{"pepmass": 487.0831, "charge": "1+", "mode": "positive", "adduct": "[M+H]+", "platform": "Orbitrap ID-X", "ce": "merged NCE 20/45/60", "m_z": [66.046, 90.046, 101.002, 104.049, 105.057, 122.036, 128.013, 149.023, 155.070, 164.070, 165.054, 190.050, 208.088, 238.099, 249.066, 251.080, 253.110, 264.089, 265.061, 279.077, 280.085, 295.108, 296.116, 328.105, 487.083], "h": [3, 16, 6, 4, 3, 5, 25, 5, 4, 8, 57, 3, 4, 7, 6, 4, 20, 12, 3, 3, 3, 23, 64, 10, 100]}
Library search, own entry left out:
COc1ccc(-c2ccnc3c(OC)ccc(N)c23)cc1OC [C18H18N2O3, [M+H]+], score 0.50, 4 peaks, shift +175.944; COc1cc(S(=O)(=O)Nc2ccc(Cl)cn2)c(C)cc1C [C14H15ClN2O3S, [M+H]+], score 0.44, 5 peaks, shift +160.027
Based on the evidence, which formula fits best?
C22H19ClN4O5S
Which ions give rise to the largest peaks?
295.108 C17H15N2O3+, 249.066 C15H9N2O2+, 90.046 C7H6+
Sum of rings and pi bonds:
15
Elucidated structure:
O(C)c1cc(-c2nnc(-c3ccc(C)c(S(=O)(=O)Nc4ccc(Cl)cn4)c3)o2)ccc1OC
Name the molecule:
N-(5-CHLOROPYRIDIN-2-YL)-5-[5-(3,4-DIMETHOXYPHENYL)-1,3,4-OXADIAZOL-2-YL]-2-METHYLBENZENE-1-SULFONAMIDE
